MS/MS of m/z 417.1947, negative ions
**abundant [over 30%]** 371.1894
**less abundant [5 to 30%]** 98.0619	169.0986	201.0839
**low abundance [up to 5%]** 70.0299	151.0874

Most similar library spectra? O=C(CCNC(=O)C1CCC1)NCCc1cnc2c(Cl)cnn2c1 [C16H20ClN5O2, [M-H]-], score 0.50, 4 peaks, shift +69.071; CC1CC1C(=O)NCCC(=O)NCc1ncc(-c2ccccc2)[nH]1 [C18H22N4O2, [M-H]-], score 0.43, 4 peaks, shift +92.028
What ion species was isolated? [M+HCOO]-
Candidate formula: C20H25FN4O2
Formula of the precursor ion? C21H26FN4O4-
Annotate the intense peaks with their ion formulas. 371.1894 C20H24FN4O2-, 201.0839 C12H10FN2-, 169.0986 C8H13N2O2-, 98.0619 C5H8NO-
What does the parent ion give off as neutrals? CH2O2 (formic acid from the adduct) to 371.1894
Suggested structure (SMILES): Cc1c(C(C)NC(=O)CCNC(=O)C2CC2C)cnn1-c1ccc(F)cc1
Instrument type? Bruker timsTOF Pro 2
Which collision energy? stepped 20/40/60 eV
CCS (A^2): 196.8
